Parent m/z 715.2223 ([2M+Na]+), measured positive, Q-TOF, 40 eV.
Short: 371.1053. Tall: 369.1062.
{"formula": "C15H20F2N2O3S"}
